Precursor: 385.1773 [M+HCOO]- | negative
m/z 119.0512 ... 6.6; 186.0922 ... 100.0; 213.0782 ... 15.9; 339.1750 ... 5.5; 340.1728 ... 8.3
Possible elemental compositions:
C13H24N8OS (-0.8 ppm), C20H24N2O3 (+1.2 ppm), C19H29ClO3 (-4.2 ppm), C18H21FN6 (-6.1 ppm), C16H20N8O (+9.1 ppm); 42 CHNOPSFCl formulas within 10 ppm
Empirical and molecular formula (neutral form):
C20H24N2O3
Candidate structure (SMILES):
O=C(CCCNC(=O)C1CC1)NC(c1cc2ccccc2o1)C1CC1
Instrument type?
Bruker timsTOF Pro 2
Which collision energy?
40 eV
Collision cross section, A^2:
199.8
